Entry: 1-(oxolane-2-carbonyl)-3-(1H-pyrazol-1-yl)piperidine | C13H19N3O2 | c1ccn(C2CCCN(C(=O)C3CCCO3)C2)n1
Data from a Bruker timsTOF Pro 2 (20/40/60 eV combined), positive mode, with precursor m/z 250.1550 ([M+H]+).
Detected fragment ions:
71.0497 (10) (C4H7O+)
84.0814 (88) (C5H10N+)
152.1187 (23) (C8H14N3+)
154.1232 (8) (C9H16NO+)
182.1183 (82) (C10H16NO2+)
222.1610 (4) (C12H20N3O+)
232.1451 (25) (C13H18N3O+)
250.1558 (100) (C13H20N3O2+)
